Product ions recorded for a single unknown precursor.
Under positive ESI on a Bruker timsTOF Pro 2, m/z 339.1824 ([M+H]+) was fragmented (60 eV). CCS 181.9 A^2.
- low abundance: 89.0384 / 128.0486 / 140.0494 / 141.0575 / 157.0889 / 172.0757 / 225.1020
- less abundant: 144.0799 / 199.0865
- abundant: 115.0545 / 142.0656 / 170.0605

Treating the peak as [M+H]+ leaves a neutral of 339.1824 - 1.0073 = 338.1751 Da.
Taking C19H22N4O2 from the 38 candidates at 10 ppm (+2.5 ppm error, RDBE 11).
Peak-by-peak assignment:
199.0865 C12H11N2O+, loss of C7H12N2O
170.0605 C11H8NO+, loss of C8H15N3O
144.0799 C10H10N+, loss of C9H13N3O2
142.0656 C10H8N+, loss of C9H15N3O2
141.0575 C10H7N+, loss of C9H16N3O2
Annotation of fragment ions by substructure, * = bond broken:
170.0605 *C(=O)c1ccc2nc(C)ccc2c1
144.0799 *c1ccc2nc(C)ccc2c1
142.0656 *c1ccc2nc(C)ccc2c1
141.0575 *c1ccc2nc(C)ccc2c1
Compound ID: 1-[1-(2-methylquinoline-6-carbonyl)piperidin-3-yl]imidazolidin-2-one; molecular formula C19H22N4O2; SMILES Cc1ccc2cc(C(=O)N3CCCC(N4CCNC4=O)C3)ccc2n1
